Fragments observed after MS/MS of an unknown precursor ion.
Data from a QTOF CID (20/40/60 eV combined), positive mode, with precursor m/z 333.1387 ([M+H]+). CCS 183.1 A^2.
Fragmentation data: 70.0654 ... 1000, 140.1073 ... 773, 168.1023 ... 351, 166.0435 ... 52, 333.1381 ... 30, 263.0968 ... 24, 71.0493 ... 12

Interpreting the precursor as [M+H]+ gives M = 333.1387 - 1.0073, i.e. 332.1314 Da.
The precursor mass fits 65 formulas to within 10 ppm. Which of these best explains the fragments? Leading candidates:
C9H20N10S2 +0.1 ppm, 100%
C16H20N4O2S +2.2 ppm, 100%
C11H21ClN8S +4.8 ppm, 100%
C16H20N4O2S and C9H20N10S2 explain the fragments about equally well. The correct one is C16H20N4O2S (+2.2 ppm, RDBE 9).
Fragment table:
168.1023 C9H14NO2+, loss of C7H7N3S
166.0435 C7H8N3S+, loss of C9H13NO2
140.1073 C8H14NO+, loss of C8H7N3OS
70.0654 C4H8N+, loss of C12H13N3O2S; pyrrolinium (proline/pyrrolidine immonium)
Bond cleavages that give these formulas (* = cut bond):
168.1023 *C(=O)C1CCCN1C(=O)CCC
166.0435 *Nc1cc(-c2cccs2)n[nH]1
140.1073 *C1CCCN1C(=O)CCC
70.0654 *C1CCCN1*
Record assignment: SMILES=C(=O)(Nc1cc(-c2cccs2)n[nH]1)C1CCCN1C(=O)CCC; formula=C16H20N4O2S
